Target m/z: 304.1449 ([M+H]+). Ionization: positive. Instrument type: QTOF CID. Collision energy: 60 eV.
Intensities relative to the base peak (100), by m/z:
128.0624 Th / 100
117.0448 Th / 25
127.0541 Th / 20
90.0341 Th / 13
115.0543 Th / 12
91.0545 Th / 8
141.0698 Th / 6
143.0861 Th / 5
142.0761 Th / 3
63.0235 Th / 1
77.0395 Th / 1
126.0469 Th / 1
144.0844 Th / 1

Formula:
C19H17N3O
SMILES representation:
Cc1nc(C(=O)NC2C3CCc4ccccc4C32)ccc1C#N
